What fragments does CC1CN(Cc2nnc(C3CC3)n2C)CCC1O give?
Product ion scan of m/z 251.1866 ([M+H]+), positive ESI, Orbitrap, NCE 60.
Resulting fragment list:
strong (>30%): 44.0493 [C2H6N+] 128.1067 [C7H14NO+] 84.0804 [C5H10N+]
medium (5-30%): 57.0696 [C4H9+] 110.0961 [C7H12N+] 67.0539 [C5H7+] 58.0649 [C3H8N+] 85.0645 [C5H9O+]
